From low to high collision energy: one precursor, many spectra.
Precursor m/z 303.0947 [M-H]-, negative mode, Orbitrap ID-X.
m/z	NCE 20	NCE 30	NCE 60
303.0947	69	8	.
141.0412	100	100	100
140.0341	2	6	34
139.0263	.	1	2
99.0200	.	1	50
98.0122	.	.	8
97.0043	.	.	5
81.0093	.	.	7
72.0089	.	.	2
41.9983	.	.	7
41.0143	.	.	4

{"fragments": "141.0412 C4H5N4O2-, 140.0341 C4H4N4O2-", "formula": "C10H16N4O7", "class": "Organic oxygen compounds / Organooxygen compounds", "name": "Vicine", "smiles": "Nc1nc(=O)c(OC2OC(CO)C(O)C(O)C2O)c(N)[nH]1"}
